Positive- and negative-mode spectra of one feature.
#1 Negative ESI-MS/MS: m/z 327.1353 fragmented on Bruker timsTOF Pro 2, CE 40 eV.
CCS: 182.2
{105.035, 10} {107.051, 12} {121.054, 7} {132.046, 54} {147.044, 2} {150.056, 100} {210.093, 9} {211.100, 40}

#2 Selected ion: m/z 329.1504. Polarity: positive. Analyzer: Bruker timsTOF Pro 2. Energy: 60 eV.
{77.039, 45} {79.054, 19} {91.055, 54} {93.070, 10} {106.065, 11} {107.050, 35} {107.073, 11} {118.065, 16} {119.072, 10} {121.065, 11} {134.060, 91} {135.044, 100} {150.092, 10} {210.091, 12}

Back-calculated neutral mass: 328.1426 from 327.1353 as [M-H]-, 328.1431 from 329.1504 as [M+H]+.
MolecularFormula: C18H20N2O4. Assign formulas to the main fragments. from the [M+H]+ precursor, 135.044 C8H7O2+; 134.060 C8H8NO+; 107.050 C7H7O+; 91.055 C7H7+; 77.039 C6H5+. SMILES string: NC(=O)c1ccc(C)cc1OCC(=O)Nc1cc(C)ccc1OC.
